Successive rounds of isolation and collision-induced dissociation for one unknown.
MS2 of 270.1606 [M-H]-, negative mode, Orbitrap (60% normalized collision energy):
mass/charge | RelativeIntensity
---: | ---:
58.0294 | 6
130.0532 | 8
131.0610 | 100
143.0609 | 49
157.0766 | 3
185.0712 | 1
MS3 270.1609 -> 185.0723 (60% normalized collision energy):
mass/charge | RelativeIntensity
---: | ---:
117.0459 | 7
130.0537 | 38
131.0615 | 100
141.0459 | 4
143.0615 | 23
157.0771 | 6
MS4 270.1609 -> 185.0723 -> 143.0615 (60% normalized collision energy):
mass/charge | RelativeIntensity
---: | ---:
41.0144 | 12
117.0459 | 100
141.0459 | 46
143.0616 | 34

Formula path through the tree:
C16H20N3O- -(C5H11N)-> C11H9N2O- -(C2H2O)-> C9H7N2-
Which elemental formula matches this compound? C16H21N3O. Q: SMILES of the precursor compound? O=C(CCCc1nc2ccccc2[nH]1)NC1CCCC1.
